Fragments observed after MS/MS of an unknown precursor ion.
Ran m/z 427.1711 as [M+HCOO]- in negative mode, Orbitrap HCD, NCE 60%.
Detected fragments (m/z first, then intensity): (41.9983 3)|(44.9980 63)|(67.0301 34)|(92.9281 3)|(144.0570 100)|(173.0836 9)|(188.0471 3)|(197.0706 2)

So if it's [M+HCOO]-, the molecule itself is 427.1711 - 44.9982 = 382.1729 Da.
Accurate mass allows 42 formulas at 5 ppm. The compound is C17H21F3N6O (0.0 ppm, 9 rings plus double bonds).
Breaking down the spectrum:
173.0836 C9H9N4-, loss of C9H13F3N2O3
144.0570 C8H6N3-, loss of C10H16F3N3O3
67.0301 C3H3N2-, loss of C15H19F3N4O3
41.9983 CNO-, loss of C17H22F3N5O2; cyanate
Fragment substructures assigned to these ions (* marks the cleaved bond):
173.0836 *NCc1ccnc(-n2ccnc2)c1
144.0570 *c1ccnc(-n2ccnc2)c1
67.0301 *n1ccnc1
Taken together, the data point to O=C(NCc1ccnc(-n2ccnc2)c1)NCC1CCN(CC(F)(F)F)C1 (C17H21F3N6O).
